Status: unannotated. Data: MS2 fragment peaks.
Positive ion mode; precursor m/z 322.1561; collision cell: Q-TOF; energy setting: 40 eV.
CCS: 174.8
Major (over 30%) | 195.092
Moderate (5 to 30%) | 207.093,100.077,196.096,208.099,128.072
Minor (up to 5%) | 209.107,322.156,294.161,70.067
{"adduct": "[M+H]+", "neutral_mass": "321.1477", "precursor_ion": "C19H20N3O2+", "fragments": "207.093 C14H11N2+, 195.092 C13H11N2+, 100.077 C5H10NO+", "formula": "C19H19N3O2", "rdbe": "12", "groups": "carboxylic acid, tertiary amine, benzene ring, pyridine, pyrrolidine, imidazole", "smiles": "O=C(O)C1CCCN1Cc1c(-c2ccccc2)nc2ccccn12"}
